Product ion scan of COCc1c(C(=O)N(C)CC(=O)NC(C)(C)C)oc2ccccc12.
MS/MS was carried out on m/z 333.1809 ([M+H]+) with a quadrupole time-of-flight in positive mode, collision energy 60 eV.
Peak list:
77.0388 29 C6H5+
91.0520 4
91.0553 21 C7H7+
102.0462 20 C8H6+
103.0550 82 C8H7+
105.0698 8 C8H9+
115.0552 22 C9H7+
118.0414 5 C8H6O+
119.0499 18 C8H7O+
129.0350 5 C9H5O+
130.0424 9 C9H6O+
131.0504 55 C9H7O+
145.0285 5 C9H5O2+
146.0358 5 C9H6O2+
146.0610 30 C9H8NO+
159.0452 100 C10H7O2+
160.0759 5 C10H10NO+
172.0790 3
174.0560 48 C10H8NO2+
200.0702 4 C12H10NO2+
CCS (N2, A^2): 178.5
